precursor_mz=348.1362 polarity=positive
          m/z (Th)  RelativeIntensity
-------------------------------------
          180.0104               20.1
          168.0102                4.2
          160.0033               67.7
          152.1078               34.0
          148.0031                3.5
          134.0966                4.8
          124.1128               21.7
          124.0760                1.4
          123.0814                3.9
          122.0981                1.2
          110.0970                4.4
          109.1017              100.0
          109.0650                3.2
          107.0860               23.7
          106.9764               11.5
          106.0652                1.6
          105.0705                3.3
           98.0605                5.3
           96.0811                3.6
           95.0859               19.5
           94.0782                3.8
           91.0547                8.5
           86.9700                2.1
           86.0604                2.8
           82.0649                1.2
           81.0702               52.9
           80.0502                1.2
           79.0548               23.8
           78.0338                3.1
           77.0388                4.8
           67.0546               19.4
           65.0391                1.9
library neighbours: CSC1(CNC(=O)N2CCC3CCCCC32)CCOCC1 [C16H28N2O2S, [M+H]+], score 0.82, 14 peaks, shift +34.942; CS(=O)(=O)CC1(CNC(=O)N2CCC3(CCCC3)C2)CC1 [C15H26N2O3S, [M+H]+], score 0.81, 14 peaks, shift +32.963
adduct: [M+H]+
neutral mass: 347.1279
formula: C15H20F3N3OS
fragments: 180.0104 C6H5F3NS+; 152.1078 C9H14NO+; 124.1128 C8H14N+; 109.1017 C8H13+; 107.0860 C8H11+; 95.0859 C7H11+; 81.0702 C6H9+; 79.0548 C6H7+
smiles: N(CCc1nc(C(F)(F)F)cs1)C(=O)N1CCC2CCCCC21
instrument: Bruker timsTOF Pro 2
collision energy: 60 eV
ccs: 176.7
